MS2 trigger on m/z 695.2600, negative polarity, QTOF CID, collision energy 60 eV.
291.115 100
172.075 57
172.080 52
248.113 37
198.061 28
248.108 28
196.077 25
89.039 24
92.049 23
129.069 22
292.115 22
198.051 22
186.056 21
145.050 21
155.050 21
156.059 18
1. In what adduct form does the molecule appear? [2M-H]-
2. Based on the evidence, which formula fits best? C18H16N6O2
3. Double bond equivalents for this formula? 14
4. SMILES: O=C(NC1CCN(c2ccccc2)C1=O)c1ccc(-c2nnn[nH]2)cc1
